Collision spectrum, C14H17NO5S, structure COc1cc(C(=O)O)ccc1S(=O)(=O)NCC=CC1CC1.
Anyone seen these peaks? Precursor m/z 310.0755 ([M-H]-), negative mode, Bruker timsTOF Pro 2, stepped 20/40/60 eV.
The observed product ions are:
m/z	Height
310.075	0.359
266.086	1.000
251.062	0.121
186.023	0.893
160.044	0.318
153.997	0.037
141.001	0.100
107.037	0.127
